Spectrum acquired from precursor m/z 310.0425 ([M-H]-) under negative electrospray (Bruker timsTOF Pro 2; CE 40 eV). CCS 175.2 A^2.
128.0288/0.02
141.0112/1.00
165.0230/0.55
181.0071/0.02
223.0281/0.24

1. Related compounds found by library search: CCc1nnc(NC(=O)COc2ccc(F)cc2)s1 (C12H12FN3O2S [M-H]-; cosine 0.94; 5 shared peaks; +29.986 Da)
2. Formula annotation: C13H14ClN3O2S
3. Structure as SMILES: CCc1nnc(NC(=O)COc2ccc(Cl)c(C)c2)s1
